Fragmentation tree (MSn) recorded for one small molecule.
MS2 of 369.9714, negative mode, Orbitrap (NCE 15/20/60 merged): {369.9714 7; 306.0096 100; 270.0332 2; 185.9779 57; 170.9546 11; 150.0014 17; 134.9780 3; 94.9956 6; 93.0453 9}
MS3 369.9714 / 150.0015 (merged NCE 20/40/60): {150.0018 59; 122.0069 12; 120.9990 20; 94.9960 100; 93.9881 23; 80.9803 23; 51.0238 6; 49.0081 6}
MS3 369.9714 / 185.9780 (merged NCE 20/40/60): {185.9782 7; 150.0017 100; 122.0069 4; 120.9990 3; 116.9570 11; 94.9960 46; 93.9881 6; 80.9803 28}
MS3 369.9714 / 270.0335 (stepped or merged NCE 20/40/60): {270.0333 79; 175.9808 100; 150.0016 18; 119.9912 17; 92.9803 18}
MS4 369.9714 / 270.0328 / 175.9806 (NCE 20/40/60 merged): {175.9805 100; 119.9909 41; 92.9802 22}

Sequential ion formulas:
C13H9ClN3O4S2-, minus C6H5ClN2O3S gives C7H4NOS-
C13H9ClN3O4S2-, minus C6H4N2O3S gives C7H5ClNOS-
C13H9ClN3O4S2-, minus ClHO2S gives C13H8N3O2S-, minus C5H6N2 gives C8H2NO2S-
ADDUCT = [M-H]-
FORMULA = C13H10ClN3O4S2
CLASS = Carboxylic acids and derivatives / Amino acids, peptides, and analogues
NAME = Lornoxicam
SMILES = CN1C(C(=O)Nc2ccccn2)=C(O)c2sc(Cl)cc2S1(=O)=O
